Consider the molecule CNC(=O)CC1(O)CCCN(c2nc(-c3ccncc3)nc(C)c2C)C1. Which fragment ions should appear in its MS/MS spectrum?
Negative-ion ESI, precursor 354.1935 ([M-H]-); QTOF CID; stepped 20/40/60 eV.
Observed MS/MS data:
DOMINANT (over 30%): 281.1412 [C16H17N4O-]. INTERMEDIATE (5 to 30%): 72.0474 [C3H6NO-],84.0443 [C4H6NO-],196.0854,234.1004,236.1186 [C15H14N3-],237.0752,263.1263. MINOR (up to 5%): 354.1930 [C19H24N5O2-].
Ion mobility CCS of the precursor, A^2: 190.1
